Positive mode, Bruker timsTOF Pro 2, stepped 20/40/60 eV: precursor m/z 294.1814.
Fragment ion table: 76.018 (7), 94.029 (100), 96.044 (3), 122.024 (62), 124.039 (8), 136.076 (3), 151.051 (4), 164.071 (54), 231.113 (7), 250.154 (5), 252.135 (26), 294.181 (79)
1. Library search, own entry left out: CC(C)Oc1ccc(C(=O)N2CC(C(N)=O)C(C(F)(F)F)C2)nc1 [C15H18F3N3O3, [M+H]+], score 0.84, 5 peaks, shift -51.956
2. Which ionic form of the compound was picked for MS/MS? [M+H]+
3. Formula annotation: C15H23N3O3
4. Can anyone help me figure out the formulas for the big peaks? 164.071 C9H10NO2+, 122.024 C6H4NO2+, 94.029 C5H4NO+
5. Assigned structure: OC1CN(C(=O)c2cncc(OC(C)C)c2)CC1N(C)C
